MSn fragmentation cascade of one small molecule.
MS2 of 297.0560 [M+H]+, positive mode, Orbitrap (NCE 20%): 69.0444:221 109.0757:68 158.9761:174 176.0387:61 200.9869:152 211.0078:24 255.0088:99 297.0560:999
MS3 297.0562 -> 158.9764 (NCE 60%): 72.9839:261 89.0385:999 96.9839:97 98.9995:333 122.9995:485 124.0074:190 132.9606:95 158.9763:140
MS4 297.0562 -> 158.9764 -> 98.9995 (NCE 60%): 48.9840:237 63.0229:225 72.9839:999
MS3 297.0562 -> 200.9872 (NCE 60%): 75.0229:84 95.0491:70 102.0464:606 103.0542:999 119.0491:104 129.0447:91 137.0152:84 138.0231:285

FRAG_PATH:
C14H15Cl2N2O+ -(C7H10N2O)-> C7H5Cl2+ -(C2HCl)-> C5H4Cl+
C14H15Cl2N2O+ -(C5H8N2)-> C9H7Cl2O+
Formula: C14H14Cl2N2O
Np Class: Alkaloids > Histidine alkaloids > Imidazole alkaloids
Name: Enilconazole
Smiles: C=CCOC(Cn1ccnc1)c1ccc(Cl)cc1Cl
Reported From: Ganoderma lucidum
